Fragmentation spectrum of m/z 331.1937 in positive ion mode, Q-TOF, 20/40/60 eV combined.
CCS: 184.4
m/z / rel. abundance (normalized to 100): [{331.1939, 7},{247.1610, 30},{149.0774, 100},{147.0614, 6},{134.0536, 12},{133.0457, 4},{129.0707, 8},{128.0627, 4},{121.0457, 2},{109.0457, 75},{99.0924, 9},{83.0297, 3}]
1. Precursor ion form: [M+H]+
2. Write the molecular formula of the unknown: C18H23FN4O
3. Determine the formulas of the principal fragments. 247.1610 C15H20FN2+; 149.0774 C10H10F+; 147.0614 C10H8F+; 134.0536 C9H7F+; 133.0457 C9H6F+; 109.0457 C7H6F+; 99.0924 C5H11N2+
4. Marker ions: 109.0457 = fluorobenzyl
5. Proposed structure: Cc1noc(C2CN(CC3CC3c3ccc(F)cc3)CCN2C)n1
